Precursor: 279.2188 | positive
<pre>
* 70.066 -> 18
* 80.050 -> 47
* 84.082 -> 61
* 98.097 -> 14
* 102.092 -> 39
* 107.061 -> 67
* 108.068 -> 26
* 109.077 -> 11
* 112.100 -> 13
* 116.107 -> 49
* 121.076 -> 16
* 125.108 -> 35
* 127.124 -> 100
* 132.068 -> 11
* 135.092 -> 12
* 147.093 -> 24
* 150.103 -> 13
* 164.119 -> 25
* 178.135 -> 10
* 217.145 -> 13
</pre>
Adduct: [M+H]+
Candidate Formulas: C12H27FN4O2 (-1.0 ppm), C15H26N4O (+3.1 ppm), C14H31ClN2O (-3.5 ppm), C8H23FN10 (+8.6 ppm); 7 CHNOPSFCl formulas within 10 ppm
Formula: C15H26N4O
Smiles: COCCN1C(C)CN(Cc2ccnc(N)c2)CC1C
Name: 4-{[4-(2-methoxyethyl)-3,5-dimethylpiperazin-1-yl]methyl}pyridin-2-amine
Instrument: Bruker timsTOF Pro 2
Collision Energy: 40 eV
Ccs: 170.6
